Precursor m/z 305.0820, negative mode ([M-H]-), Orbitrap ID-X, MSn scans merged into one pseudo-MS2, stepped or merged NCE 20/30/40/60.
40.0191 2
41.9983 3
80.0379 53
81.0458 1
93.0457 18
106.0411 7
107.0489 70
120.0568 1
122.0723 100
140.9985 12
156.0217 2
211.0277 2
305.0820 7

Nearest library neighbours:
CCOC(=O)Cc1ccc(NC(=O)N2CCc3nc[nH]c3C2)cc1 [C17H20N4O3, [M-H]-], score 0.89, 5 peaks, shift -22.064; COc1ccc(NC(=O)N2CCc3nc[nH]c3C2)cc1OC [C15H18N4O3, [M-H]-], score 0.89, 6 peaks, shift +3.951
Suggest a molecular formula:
C14H15ClN4O2
Can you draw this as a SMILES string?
O(C)c1ccc(Cl)cc1NC(=O)N1CCc2nc[nH]c2C1
Compound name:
N-(5-CHLORO-2-METHOXYPHENYL)-1H,4H,5H,6H,7H-IMIDAZO[4,5-C]PYRIDINE-5-CARBOXAMIDE
